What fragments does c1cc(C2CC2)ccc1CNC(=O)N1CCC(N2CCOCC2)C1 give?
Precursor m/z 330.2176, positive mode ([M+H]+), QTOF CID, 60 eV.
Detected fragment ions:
high: [91.0547,115.0546,116.0626,131.0860]
mid: [100.0764,103.0545,112.0763,128.0624,129.0702,155.0826]
low: [70.0659,86.0608,105.0702,127.0552,129.1028,140.1079]
